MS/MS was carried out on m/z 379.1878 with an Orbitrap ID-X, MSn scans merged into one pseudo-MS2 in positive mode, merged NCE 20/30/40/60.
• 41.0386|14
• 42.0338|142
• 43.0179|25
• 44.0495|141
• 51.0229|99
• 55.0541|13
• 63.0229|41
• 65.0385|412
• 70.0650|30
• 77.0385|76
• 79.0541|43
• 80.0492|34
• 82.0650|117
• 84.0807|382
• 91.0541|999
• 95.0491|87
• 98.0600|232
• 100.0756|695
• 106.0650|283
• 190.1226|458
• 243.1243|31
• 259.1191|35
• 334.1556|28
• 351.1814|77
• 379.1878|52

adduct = [M+H]+
formula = C20H22N6O2
precursor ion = C20H23N6O2+
fragments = 190.1226 C12H16NO+, 100.0756 C5H10NO+, 91.0541 C7H7+, 84.0807 C5H10N+, 65.0385 C5H5+
smiles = O=C(CN1CCC(OCc2ccccc2)C1)Nc1cccc(-c2nn[nH]n2)c1
